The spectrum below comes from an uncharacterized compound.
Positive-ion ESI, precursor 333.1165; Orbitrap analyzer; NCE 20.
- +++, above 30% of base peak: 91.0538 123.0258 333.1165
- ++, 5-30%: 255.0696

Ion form [M+H]+; neutral M computed as 333.1165 - 1.0073 = 332.1092.
5 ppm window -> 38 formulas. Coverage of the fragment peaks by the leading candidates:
C9H14F2N10S +0.2 ppm, 100%
C15H21FO5S -0.4 ppm, 100%
C11H17F5N4S -0.6 ppm, 100%
C11H20N6O2S2 +0.9 ppm, 100%
C19H16N4S -1.0 ppm, 100%
Candidate C19H16N4S preferred (-1.0 ppm, RDBE 14); candidates such as C9H14F2N10S achieve the same coverage only with more heteroatom kinds.
The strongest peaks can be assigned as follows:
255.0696 C13H11N4S+, loss of benzene (C6H6)
91.0538 C7H7+, loss of C12H10N4S; benzyl/tropylium
Substructure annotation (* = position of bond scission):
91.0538 *Cc1ccccc1
Structure: Cn1nc(-c2ccccc2)c2c(=S)n(Cc3ccccc3)ncc21 (C19H16N4S).
